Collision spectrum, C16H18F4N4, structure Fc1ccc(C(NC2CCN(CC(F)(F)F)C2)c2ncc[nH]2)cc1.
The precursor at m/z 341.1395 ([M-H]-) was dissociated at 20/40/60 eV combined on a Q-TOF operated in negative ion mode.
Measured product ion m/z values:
135.0168 / 17, 146.0384 / 11, 154.0531 / 23 = C10H6N2-, 173.0519 / 11 = C10H6FN2-, 174.0532 / 13
174.0593 / 39 = C10H7FN2-, 175.0677 / 12 = C10H8FN2-, 189.0710 / 26, 341.1414 / 100 = C16H17F4N4-
Collision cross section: 198.0
